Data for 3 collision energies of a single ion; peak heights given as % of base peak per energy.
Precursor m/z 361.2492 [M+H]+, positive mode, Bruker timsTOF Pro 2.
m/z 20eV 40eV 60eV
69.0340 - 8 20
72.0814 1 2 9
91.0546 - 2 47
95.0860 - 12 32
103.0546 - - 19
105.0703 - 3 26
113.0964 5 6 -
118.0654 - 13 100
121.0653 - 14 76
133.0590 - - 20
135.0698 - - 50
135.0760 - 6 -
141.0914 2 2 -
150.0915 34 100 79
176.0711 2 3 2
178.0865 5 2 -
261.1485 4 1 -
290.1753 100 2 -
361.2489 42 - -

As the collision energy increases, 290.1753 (C17H24NO3+) gives way to 118.0654 (C8H8N+) as the dominant ion.
Formula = C21H32N2O3
Name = N-[2-(2-methoxyphenyl)-2-(pyrrolidin-1-yl)ethyl]-2-(propan-2-yl)oxolane-3-carboxamide
Smiles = COc1ccccc1C(CNC(=O)C1CCOC1C(C)C)N1CCCC1
